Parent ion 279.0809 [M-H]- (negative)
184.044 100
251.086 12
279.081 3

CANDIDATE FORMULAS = C13H16N2O3S (0.0 ppm), C14H9FN6 (+3.2 ppm), C7H17N6O2PS (+3.7 ppm); 35 CHNOPSFCl formulas within 10 ppm
FORMULA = C13H16N2O3S
RDBE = 7
SMILES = S(=O)(=O)(NCCc1cnoc1)c1ccccc1CC
NAME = 2-ethyl-N-[2-(1,2-oxazol-4-yl)ethyl]benzene-1-sulfonamide
INSTRUMENT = Bruker timsTOF Pro 2
COLLISION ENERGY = 20 eV
CCS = 160.8
